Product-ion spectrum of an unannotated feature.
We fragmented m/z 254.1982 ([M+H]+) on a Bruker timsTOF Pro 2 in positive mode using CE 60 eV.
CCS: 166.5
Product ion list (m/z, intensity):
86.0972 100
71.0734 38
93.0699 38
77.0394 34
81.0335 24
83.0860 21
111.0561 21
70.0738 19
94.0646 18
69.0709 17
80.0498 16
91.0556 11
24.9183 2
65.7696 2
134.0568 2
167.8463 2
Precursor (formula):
C12H24N5O+
Empirical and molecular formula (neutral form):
C12H23N5O
Structure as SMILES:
CC(C)C(C)NC(=O)Cn1nnnc1C(C)(C)C
